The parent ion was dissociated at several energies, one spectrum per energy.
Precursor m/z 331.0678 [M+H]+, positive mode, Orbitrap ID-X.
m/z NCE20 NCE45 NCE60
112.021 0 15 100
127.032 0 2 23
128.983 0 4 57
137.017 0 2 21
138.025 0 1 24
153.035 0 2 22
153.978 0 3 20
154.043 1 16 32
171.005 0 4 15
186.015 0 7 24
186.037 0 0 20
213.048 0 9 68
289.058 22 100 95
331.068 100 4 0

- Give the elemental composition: C15H14N4OS2
- Structure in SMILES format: CC(=O)Nc1nc(C)c(-c2csc(Nc3ccccc3)n2)s1
